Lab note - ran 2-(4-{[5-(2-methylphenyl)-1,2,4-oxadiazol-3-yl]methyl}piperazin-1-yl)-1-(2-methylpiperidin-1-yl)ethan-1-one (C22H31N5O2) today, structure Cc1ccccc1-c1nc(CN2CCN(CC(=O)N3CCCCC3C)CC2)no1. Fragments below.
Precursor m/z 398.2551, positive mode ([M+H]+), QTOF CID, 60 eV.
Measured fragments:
# mass  intensity  annotation
70.065  3  C4H8N+
80.050  3  C5H6N+
82.065  20  C5H8N+
83.062  25  C4H7N2+
84.080  3  C5H10N+
91.055  36  C7H7+
95.061  5  C5H7N2+
96.069  8  C5H8N2+
97.076  7  C5H9N2+
98.085  45  C5H10N2+
111.092  100  C6H11N2+
112.113  6  C7H14N+
113.108  2  C6H13N2+
119.050  45
210.104  3  C13H12N3+
253.146  5  C15H17N4+
